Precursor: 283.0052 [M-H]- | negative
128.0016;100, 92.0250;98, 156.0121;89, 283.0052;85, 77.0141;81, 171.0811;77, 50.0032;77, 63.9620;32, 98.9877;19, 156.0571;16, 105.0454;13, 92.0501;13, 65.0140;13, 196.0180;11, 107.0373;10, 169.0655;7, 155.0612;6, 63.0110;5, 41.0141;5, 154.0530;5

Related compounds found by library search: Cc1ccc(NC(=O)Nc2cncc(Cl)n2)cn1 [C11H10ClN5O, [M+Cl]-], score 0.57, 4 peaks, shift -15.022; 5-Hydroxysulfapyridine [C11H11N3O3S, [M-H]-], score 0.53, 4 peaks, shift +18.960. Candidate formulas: C7H13Cl2F3N2S (-1.3 ppm), C8H11ClFN2O4P (-1.5 ppm), C10H9ClN4O2S (-3.5 ppm), C7H12N2O6S2 (-4.2 ppm); 26 CHNOPSFCl formulas within 5 ppm. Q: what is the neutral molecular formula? C10H9ClN4O2S. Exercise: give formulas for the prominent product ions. 156.0121 C6H6NO2S-; 128.0016 C4H3ClN3-; 92.0250 C4H2N3-. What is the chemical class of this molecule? Benzenesulfonamides. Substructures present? aniline nitrogen, sulfonamide, benzene ring, aryl chloride. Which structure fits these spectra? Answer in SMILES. Nc1ccc(S(=O)(=O)Nc2ccc(Cl)nn2)cc1. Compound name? Sulfachloropyridazine. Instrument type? Orbitrap ID-X. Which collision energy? NCE 45.
